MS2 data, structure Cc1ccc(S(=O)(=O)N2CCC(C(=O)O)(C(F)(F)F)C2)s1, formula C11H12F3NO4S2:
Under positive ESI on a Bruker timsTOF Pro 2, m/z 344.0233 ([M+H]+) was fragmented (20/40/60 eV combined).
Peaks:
strong (>30%): 113.0062 160.9731 [C5H5O2S2+]
medium (5-30%): 85.0115 97.0113 146.0419 166.0483 [C6H7F3NO+] 246.0563 280.0617 326.0122 [C11H11F3NO3S2+] 344.0244 [C11H13F3NO4S2+]
weak (<5%): 77.0201 [C3H3F2+] 98.0400 99.0271 118.0471 [C5H6F2N+] 182.0436
CCS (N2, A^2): 163.0
